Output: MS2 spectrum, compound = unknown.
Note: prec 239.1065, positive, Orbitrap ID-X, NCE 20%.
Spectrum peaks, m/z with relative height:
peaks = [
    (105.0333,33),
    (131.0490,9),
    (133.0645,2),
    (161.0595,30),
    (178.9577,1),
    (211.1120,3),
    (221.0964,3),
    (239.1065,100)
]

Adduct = [M+H]+
Formula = C16H14O2
Np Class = Shikimates and Phenylpropanoids / Flavonoids
Smiles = COc1ccc(C=CC(=O)c2ccccc2)cc1
Name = 4-Methoxychalcone
Reported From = Ficus lyrata
